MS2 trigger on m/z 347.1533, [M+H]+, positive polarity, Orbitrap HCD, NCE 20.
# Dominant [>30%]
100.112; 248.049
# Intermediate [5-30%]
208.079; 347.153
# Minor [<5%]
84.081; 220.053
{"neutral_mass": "346.1463", "precursor_ion": "C17H23N4O2S+", "fragments": "248.049 C11H10N3O2S+, 100.112 C6H14N+", "diagnostic_ions": "84.081 = tetrahydropyridinium (piperidine type)", "formula": "C17H22N4O2S", "rdbe": "9", "groups": "tertiary amine; piperidine; furan; thiazole", "smiles": "CCc1nc2sc(C(c3ccco3)N3CCCC(C)C3)c(O)n2n1"}
